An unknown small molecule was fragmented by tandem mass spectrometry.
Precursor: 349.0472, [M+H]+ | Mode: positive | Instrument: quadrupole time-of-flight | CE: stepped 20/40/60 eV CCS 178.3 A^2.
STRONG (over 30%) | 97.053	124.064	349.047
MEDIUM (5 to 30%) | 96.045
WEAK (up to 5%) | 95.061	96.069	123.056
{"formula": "C13H11F3N2O4S", "groups": "sulfonamide; benzene ring; pyridine; trifluoromethyl", "smiles": "Cn1cc(NS(=O)(=O)c2ccc(OC(F)(F)F)cc2)ccc1=O"}
